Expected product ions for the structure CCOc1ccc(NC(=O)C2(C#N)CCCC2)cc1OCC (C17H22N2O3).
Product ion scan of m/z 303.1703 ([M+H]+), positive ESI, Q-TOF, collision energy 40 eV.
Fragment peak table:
67.0543[0.27] C5H7+
94.0652[0.46] C6H8N+
96.0809[0.77] C6H10N+
124.0397[0.91]
152.0710[0.36] C8H10NO2+
177.0660[0.30]
201.1029[0.28] C12H13N2O+
202.0861[0.43] C12H12NO2+
204.0539[0.28]
205.0612[1.00]
233.0925[0.45] C12H13N2O3+
246.1003[0.27] C13H14N2O3+
